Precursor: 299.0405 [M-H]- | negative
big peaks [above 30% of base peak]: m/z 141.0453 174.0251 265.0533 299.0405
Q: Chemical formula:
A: C16H13ClN2S
Q: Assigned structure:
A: NC(=S)c1cn(Cc2ccc(Cl)cc2)c2ccccc12
Q: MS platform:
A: Orbitrap ID-X
Q: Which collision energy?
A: 30% (normalized)
